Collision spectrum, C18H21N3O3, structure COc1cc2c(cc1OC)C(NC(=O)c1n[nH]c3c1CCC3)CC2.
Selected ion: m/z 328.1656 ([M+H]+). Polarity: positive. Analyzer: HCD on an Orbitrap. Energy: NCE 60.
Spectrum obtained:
**INTENSE** 146.0724; 153.0656; 177.0908 [C11H13O2+]
**MODERATE** 91.0540 [C7H7+]; 103.0540 [C8H7+]; 115.0541 [C9H7+]; 117.0697 [C9H9+]; 121.0646 [C8H9O+]; 131.0490 [C9H7O+]; 135.0551 [C7H7N2O+]; 145.0645 [C10H9O+]; 147.0802 [C10H11O+]; 162.0673
**FAINT** 95.0489 [C6H7O+]; 133.0646 [C9H9O+]; 149.0958 [C10H13O+]
